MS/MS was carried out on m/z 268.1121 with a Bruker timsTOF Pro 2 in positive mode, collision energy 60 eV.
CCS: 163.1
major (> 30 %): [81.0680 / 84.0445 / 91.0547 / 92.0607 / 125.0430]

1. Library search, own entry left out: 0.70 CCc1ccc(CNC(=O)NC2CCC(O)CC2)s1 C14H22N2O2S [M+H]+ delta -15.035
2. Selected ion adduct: [M+H]+
3. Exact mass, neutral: 267.1041
4. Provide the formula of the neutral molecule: C12H17N3O2S
5. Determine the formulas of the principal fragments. 125.0430 C7H9S+; 84.0445 C4H6NO+
6. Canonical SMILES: CCc1ccc(CNC(=O)NC2CNC(=O)C2)s1
